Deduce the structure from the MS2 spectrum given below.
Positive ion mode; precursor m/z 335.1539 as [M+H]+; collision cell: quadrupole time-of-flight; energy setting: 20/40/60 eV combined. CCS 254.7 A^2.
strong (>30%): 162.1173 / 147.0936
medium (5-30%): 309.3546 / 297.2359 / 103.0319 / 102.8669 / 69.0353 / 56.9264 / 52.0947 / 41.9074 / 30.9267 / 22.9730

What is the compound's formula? C16H22N4O2S. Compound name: 1-ethyl-4-[(1,3,5-trimethyl-1H-pyrazol-4-yl)sulfonyl]-1,2,3,4-tetrahydroquinoxaline. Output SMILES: CCN1CCN(S(=O)(=O)c2c(C)nn(C)c2C)c2ccccc21.
